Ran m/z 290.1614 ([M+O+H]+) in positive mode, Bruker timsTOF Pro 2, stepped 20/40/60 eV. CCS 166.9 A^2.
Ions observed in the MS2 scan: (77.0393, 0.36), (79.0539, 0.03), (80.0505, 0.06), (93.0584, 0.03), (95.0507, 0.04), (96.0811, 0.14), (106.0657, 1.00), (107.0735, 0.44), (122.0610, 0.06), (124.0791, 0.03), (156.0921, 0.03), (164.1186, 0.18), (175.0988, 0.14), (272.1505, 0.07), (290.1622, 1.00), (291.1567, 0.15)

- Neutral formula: C14H19N5O
- Key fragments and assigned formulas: 272.1505 C14H18N5O+, 107.0735 C7H9N+, 106.0657 C7H8N+, 96.0811 C6H10N+, 77.0393 C6H5+
- Annotated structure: Cc1cncc(CN2CCC(O)(Cn3ccnn3)C2)c1
